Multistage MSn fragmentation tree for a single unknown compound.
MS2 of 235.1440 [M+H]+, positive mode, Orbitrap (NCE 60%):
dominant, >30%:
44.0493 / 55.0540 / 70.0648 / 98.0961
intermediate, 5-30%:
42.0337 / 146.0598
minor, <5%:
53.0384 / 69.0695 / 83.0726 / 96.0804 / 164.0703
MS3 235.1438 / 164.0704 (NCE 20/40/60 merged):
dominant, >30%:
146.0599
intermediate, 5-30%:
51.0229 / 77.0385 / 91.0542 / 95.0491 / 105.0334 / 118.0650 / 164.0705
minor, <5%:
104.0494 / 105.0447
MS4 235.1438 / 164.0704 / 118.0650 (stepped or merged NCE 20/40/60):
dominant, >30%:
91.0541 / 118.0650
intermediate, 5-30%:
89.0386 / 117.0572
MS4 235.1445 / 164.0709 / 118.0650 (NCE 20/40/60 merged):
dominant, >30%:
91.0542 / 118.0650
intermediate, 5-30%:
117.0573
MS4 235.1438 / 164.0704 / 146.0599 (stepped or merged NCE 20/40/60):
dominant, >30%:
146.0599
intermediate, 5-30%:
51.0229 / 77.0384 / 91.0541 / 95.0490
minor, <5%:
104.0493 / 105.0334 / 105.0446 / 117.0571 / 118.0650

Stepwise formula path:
C13H19N2O2+, minus C4H9N gives C9H10NO2+, minus CH2O2 gives C8H8N+
C13H19N2O2+, minus C4H9N gives C9H10NO2+, minus CH2O2 gives C8H8N+
C13H19N2O2+, minus C4H9N gives C9H10NO2+, minus H2O gives C9H8NO+
Question: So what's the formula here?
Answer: C13H18N2O2
Question: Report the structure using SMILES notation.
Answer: CN1CCC(Nc2ccccc2C(=O)O)CC1
Question: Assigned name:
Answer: 2-[(1-methylpiperidin-4-yl)amino]benzoic acid
